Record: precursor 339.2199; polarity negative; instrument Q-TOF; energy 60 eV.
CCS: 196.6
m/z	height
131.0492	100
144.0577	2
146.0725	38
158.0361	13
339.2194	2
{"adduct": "[M-H]-", "candidate_formulas": "C18H33N2O2P (-2.3 ppm), C20H28N4O (+2.5 ppm), C19H33ClN2O (-2.8 ppm); 20 CHNOPSFCl formulas within 10 ppm", "formula": "C20H28N4O", "smiles": "Cn1ncc2ccc(NC(=O)CC3CCC4(CCNCC4)CC3)cc21"}
